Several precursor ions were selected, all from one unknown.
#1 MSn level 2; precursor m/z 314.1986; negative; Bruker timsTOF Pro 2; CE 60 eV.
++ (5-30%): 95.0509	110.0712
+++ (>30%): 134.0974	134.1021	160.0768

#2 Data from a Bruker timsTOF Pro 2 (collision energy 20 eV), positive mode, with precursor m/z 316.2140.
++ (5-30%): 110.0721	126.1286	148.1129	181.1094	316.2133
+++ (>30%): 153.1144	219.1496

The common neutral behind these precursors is 315.2059 from 314.1986 as [M-H]-, 315.2067 from 316.2140 as [M+H]+.
1. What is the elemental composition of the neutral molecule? C17H25N5O
2. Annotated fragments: from the [M-H]- precursor, 160.0768 C10H10NO-, 134.0974 C9H12N-, 110.0712 C5H8N3-
3. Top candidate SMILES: Cc1cc(C)c(NC(=O)CN(C)Cc2nnc(C)n2C)c(C)c1
